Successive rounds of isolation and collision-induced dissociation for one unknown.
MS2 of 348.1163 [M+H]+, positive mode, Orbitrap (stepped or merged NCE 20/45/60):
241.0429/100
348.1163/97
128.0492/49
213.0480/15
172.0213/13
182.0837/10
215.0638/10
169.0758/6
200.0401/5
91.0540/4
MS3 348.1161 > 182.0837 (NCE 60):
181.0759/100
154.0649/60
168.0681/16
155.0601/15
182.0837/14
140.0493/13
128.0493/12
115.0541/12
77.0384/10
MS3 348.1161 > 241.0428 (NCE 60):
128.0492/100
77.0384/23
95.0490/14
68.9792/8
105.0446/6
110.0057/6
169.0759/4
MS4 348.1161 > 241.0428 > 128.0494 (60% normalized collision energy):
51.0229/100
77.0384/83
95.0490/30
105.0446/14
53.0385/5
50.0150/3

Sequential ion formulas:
C20H18N3OS+ -(C7H9N)-> C13H9N2OS+
MolecularFormula:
C20H17N3OS
What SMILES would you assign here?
Cc1ccccc1NC(=O)c1cc2c(C)nn(-c3ccccc3)c2s1
